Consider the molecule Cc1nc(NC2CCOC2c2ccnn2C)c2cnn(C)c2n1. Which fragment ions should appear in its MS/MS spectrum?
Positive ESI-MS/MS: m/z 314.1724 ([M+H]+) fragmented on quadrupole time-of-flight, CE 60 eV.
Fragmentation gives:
| No. | ProductMz | abundance [%] |
| --- | --- | --- |
| 1 | 77.0393 | 11 |
| 2 | 80.0503 | 11 |
| 3 | 81.0454 | 10 |
| 4 | 83.0613 | 15 |
| 5 | 92.0501 | 9 |
| 6 | 94.0657 | 8 |
| 7 | 95.0611 | 100 |
| 8 | 105.0452 | 11 |
| 9 | 106.0411 | 8 |
| 10 | 109.0400 | 12 |
| 11 | 118.0532 | 17 |
| 12 | 119.0603 | 9 |
| 13 | 120.0560 | 9 |
| 14 | 121.0767 | 9 |
| 15 | 122.0733 | 10 |
| 16 | 133.0764 | 9 |
| 17 | 147.0672 | 78 |
| 18 | 151.0872 | 8 |
| 19 | 164.0935 | 15 |
